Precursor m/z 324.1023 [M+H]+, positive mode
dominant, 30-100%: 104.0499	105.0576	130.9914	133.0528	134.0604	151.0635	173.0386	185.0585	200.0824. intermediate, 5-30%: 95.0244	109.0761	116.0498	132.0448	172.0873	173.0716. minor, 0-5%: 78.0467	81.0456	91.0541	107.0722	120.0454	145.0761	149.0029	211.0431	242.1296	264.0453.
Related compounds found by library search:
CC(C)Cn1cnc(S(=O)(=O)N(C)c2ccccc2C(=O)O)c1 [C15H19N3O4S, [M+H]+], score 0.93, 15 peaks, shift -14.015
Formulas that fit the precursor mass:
C14H17N3O4S (+3.2 ppm), C17H14ClN5 (+3.9 ppm), C14H18ClN5S (-6.6 ppm); 65 CHNOPSFCl formulas within 10 ppm
Chemical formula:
C14H17N3O4S
Write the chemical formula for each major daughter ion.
151.0635 C8H9NO2+, 134.0604 C8H8NO+, 133.0528 C8H7NO+, 132.0448 C8H6NO+, 130.9914 C3H3N2O2S+, 109.0761 C6H9N2+, 105.0576 C7H7N+, 104.0499 C7H6N+
Identify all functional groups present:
carboxylic acid; aniline nitrogen; sulfonamide; benzene ring; imidazole
Can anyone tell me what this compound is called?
2-[N-methyl-1-(propan-2-yl)-1H-imidazole-4-sulfonamido]benzoic acid
Translate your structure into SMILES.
CC(C)n1cnc(S(=O)(=O)N(C)c2ccccc2C(=O)O)c1
Instrument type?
Bruker timsTOF Pro 2
CE:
40 eV
Collision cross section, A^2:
171.2
